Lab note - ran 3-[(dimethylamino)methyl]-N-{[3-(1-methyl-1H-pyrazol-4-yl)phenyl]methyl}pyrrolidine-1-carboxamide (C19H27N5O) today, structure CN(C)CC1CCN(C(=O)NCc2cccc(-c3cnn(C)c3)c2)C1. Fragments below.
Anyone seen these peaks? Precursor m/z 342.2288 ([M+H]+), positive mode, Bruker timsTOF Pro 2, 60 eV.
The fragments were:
above 30% of base peak: [103.0549, 130.0656, 155.0610 [C10H7N2+], 171.0920 [C11H11N2+]]
5-30%: [77.0393 [C6H5+], 84.0819 [C5H10N+], 115.0549, 116.0619, 117.0695, 127.0545, 128.0621, 129.0581, 143.0737, 144.0813, 169.0767 [C11H9N2+]]
below 5%: [82.0662 [C5H8N+], 128.0498 [C9H6N+], 154.0663 [C11H8N+], 155.1193 [C8H15N2O+], 170.0845 [C11H10N2+]]
CCS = 181.3
